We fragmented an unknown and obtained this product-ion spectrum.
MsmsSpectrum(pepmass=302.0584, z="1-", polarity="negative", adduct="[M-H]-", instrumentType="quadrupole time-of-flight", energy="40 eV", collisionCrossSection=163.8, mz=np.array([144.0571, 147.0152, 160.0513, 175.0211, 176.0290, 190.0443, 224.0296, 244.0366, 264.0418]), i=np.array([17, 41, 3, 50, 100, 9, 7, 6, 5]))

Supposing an [M-H]- ion, M works out to 302.0584 + 1.0073 = 303.0657 Da.
Taking C12H12F3N3OS from the 56 candidates at 10 ppm (+1.2 ppm error, RDBE 7).
Breaking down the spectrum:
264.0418 C12H8F2N3S-, loss of FH3O
190.0443 C9H8N3S-, loss of C3H3F3O
176.0290 C8H6N3S-, loss of C4H5F3O
144.0571 C8H6N3-, loss of C4H5F3OS
Substructures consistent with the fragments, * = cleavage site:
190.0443 *CSc1nnc(-c2ccccc2)[nH]1
176.0290 *Sc1nnc(-c2ccccc2)[nH]1
144.0571 *c1nnc(-c2ccccc2)[nH]1
Identified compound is 4,4,4-trifluoro-1-[(5-phenyl-4H-1,2,4-triazol-3-yl)sulfanyl]butan-2-ol; C12H12F3N3OS; OC(CSc1nnc(-c2ccccc2)[nH]1)CC(F)(F)F
